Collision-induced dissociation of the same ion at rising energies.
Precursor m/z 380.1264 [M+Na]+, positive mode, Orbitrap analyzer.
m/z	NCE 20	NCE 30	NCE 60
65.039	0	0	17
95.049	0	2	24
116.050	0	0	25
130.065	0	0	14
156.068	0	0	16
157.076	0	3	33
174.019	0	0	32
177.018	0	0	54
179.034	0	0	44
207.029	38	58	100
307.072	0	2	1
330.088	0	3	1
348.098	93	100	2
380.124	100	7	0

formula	C20H20FNO4
smiles	COc1cccc2c1OCC1(C(=O)O)CN(Cc3cccc(F)c3)CC21
